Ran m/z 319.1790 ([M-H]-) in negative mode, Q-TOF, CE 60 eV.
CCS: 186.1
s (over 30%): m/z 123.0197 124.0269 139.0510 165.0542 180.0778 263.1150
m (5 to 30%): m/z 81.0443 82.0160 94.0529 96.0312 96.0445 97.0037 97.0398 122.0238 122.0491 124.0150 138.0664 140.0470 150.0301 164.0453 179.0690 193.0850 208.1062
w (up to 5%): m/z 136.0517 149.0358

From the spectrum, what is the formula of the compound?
C16H24N4O3
Assign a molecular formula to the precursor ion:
C16H23N4O3-
Structure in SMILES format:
Cn1nc(C(=O)NC2(C)CCC2)c(O)c1C(=O)NC1(C)CCC1
